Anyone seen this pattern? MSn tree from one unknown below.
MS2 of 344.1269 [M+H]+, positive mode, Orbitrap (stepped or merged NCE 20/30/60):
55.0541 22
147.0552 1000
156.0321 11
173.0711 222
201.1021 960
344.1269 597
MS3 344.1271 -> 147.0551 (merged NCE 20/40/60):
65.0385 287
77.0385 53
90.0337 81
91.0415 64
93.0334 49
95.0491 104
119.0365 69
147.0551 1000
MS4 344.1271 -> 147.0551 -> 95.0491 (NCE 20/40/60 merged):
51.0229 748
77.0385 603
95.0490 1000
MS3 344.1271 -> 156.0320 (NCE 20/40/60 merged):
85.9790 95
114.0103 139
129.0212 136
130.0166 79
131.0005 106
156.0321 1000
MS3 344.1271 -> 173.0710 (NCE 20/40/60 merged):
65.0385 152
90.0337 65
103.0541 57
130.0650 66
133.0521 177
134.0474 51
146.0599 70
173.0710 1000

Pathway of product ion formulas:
C17H19ClN5O+ -(C9H12ClN3)-> C8H7N2O+ -(C2N2)-> C6H7O+
C17H19ClN5O+ -(C11H12N2O)-> C6H7ClN3+
C17H19ClN5O+ -(C7H10ClN3)-> C10H9N2O+
formula	C17H18ClN5O
smiles	CN(c1ncc(Cl)cn1)C1CCN(c2nc3ccccc3o2)CC1
